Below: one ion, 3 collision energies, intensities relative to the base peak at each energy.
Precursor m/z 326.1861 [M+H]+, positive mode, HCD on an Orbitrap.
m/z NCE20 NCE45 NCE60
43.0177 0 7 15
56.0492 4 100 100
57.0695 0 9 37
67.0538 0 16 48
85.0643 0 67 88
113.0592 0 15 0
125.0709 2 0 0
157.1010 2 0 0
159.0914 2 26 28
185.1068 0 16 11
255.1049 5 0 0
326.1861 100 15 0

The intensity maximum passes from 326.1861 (C19H24N3O2+) at low energy to 56.0492 (C3H6N+) at high energy.
FRAGMENTS: 185.1068 C12H13N2+; 159.0914 C10H11N2+; 113.0592 C6H9O2+; 85.0643 C5H9O+; 67.0538 C5H7+; 57.0695 C4H9+; 56.0492 C3H6N+; 43.0177 C2H3O+
FORMULA: C19H23N3O2
SMILES: O=C(C1CCOCC1)N1CC(n2c(C3CC3)nc3ccccc32)C1
